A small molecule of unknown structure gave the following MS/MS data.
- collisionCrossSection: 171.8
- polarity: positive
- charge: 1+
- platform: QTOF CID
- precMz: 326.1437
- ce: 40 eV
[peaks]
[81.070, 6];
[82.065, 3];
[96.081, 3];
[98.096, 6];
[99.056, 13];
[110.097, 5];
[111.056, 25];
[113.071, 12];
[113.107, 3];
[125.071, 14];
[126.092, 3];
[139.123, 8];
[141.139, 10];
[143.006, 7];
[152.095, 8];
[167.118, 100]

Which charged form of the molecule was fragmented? [M+H]+. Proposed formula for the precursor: C16H22ClFN3O+. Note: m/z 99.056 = C4H7N2O+. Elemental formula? C16H21ClFN3O. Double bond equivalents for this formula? 7. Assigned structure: CN1C2CCC1CN(C(=O)NCc1ccc(F)c(Cl)c1)CC2.
